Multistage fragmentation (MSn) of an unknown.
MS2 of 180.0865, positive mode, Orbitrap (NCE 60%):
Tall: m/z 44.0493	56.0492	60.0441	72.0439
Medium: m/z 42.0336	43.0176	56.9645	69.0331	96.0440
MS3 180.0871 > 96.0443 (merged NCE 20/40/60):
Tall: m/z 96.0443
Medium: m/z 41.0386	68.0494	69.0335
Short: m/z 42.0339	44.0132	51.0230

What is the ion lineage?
C6H14NO5+ -(CH8O4)-> C5H6NO+
Which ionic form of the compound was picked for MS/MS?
[M+H]+
Molecular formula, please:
C6H13NO5
NP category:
Carbohydrates; Aminosugars and aminoglycosides
Name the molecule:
(2R,3R,4S,5R)-2-amino-3,4,5,6-tetrahydroxyhexanal
Which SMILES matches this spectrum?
NC(C=O)C(O)C(O)C(O)CO
Biological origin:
Escherichia coli
